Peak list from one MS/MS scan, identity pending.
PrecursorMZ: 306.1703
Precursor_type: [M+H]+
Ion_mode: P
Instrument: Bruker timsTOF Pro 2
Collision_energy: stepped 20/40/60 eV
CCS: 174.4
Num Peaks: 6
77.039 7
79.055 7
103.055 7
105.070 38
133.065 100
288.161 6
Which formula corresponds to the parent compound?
C17H23NO4
What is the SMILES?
Cc1ccc(C)c(C(=O)NCC(C(=O)O)C2CCOCC2)c1
